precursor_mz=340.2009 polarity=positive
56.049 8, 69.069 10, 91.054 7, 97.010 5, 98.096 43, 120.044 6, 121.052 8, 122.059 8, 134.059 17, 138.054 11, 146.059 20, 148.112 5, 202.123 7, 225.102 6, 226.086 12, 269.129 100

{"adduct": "[M+H]+", "formula": "C20H25N3O2", "diagnostic_ions": "91.054 = benzyl/tropylium", "name": "N-(4-ETHYLPHENYL)-6-OXO-1-[2-(PYRROLIDIN-1-YL)ETHYL]-1,6-DIHYDROPYRIDINE-3-CARBOXAMIDE", "smiles": "CCc1ccc(NC(=O)c2ccc(=O)n(CCN3CCCC3)c2)cc1", "instrument": "Orbitrap ID-X", "collision_energy": "NCE 60%"}
